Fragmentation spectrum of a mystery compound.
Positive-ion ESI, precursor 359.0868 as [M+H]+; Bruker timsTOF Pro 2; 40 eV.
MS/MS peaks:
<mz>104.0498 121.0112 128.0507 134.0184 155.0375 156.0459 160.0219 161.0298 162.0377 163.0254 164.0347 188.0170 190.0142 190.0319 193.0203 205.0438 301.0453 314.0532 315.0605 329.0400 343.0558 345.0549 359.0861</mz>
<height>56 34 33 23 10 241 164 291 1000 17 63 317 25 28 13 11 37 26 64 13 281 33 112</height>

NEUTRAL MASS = 358.0787
PRECURSOR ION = C18H16FN2O3S+
FRAGMENTS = 343.0558 C17H12FN2O3S+; 315.0605 C16H12FN2O2S+; 188.0170 C10H6NOS+; 164.0347 C8H6NO3+; 162.0377 C9H8NS+; 161.0298 C9H7NS+; 160.0219 C9H6NS+; 156.0459 C7H7FNO2+
FORMULA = C18H15FN2O3S
RDBE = 12
GROUPS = amide, methoxy, benzene ring, thiazole, aryl fluoride
SMILES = COc1cc(F)c(NC(=O)c2cnc(-c3ccccc3)s2)cc1OC
NAME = N-(2-fluoro-4,5-dimethoxyphenyl)-2-phenyl-1,3-thiazole-5-carboxamide
